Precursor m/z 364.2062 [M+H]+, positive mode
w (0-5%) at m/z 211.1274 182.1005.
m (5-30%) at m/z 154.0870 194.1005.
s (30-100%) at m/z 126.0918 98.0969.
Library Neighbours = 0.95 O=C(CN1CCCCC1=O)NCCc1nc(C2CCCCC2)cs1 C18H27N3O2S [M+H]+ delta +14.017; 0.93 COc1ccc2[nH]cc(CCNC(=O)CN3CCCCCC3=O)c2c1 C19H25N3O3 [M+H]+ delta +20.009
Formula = C19H29N3O2S
Fragments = 154.0870 C8H12NO2+; 126.0918 C7H12NO+; 98.0969 C6H12N+
Rdbe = 7
Smiles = O=C(CN1CCCCCC1=O)NCCc1nc(C2CCCCC2)cs1
Instrument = Bruker timsTOF Pro 2
Collision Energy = 40 eV
Ccs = 186.2
